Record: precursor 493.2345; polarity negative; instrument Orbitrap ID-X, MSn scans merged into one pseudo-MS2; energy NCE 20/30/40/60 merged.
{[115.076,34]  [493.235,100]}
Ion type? [M+Cl]-
Possible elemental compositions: C22H38F4O5 (-1.0 ppm), C22H45Cl2FN2S (-3.0 ppm), C27H38O6 (-3.8 ppm); 57 CHNOPSFCl formulas within 5 ppm
Which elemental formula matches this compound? C27H38O6
Structure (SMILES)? CC(C)(C)CC(=O)OCC(=O)C1(O)CCC2C3CCC4=CC(=O)C=CC4(C)C3C(O)CC21C
Identified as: prednisolone tebutate
